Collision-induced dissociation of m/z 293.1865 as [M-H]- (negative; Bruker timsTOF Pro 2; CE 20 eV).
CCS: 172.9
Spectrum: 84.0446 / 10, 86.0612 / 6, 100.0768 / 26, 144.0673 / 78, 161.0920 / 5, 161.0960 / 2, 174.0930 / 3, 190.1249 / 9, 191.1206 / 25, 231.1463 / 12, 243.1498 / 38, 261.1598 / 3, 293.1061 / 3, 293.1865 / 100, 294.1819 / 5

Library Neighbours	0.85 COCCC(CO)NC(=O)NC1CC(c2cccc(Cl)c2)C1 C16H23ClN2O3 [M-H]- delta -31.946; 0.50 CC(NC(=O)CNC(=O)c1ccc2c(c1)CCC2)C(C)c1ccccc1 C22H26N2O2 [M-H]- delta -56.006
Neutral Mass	294.1943
Candidate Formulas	C11H27ClN6O (+1.0 ppm), C16H26N2O3 (-1.9 ppm), C9H23FN8O2 (+3.3 ppm), C14H25F3N2O (+6.4 ppm); 13 CHNOPSFCl formulas within 10 ppm
Formula	C16H26N2O3
Fragments	261.1598 C15H21N2O2-; 243.1498 C15H19N2O-; 190.1249 C12H16NO-; 161.0920 C6H13N2O3-; 144.0673 C6H10NO3-; 100.0768 C5H10NO-; 86.0612 C4H8NO-; 84.0446 C4H6NO-
Smiles	COCCC(CO)NC(=O)NC(C)c1c(C)cccc1C
